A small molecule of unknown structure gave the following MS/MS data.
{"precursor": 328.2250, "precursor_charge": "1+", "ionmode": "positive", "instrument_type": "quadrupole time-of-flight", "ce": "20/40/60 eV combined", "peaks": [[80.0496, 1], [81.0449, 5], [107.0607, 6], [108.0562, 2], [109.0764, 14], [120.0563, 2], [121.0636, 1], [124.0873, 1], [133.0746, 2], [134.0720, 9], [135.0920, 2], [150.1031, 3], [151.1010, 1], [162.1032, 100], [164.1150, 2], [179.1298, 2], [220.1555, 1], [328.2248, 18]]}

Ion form [M+H]+; neutral M computed as 328.2250 - 1.0073 = 327.2177.
We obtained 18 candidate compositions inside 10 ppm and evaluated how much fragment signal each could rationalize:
C14H26FN7O -1.7 ppm, 97%
C17H25N7 +1.8 ppm, 97%
C16H30ClN5 -3.8 ppm, 24%
C14H29N7S -8.5 ppm, 97%
Parsimony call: C17H25N7 (+1.8 ppm, RDBE 9) beats C14H29N7S, which covers the fragments equally but needs more heteroatom kinds.
Interpretation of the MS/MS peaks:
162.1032 C9H12N3+, loss of C8H14N4
134.0720 C7H8N3+, loss of C10H18N4
109.0764 C6H9N2+, loss of C11H17N5
107.0607 C6H7N2+, loss of C11H19N5
81.0449 C4H5N2+, loss of C13H21N5
Which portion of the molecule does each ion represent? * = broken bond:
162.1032 *Cc1cnc(N2CCCC2)nc1
134.0720 *Cc1nc2n(n1)CC(*)CC2
81.0449 *c1cnc(*)nc1
Note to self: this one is C1CCN(c2ncc(CNC3CCc4nc(CC)nn4C3)cn2)C1, C17H25N7.
